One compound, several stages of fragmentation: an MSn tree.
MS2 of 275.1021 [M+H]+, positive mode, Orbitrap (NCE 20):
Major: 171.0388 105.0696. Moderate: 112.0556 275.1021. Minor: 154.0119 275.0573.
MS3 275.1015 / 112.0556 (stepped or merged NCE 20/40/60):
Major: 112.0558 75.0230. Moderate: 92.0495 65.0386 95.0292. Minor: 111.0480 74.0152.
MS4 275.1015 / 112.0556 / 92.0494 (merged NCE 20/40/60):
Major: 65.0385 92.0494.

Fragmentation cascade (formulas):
C15H16FN2S+, minus C9H9NS gives C6H7FN+, minus FH gives C6H6N+
FORMULA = C15H15FN2S
SMILES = C(=S)(Nc1ccc(F)cc1)NC(C)c1ccccc1
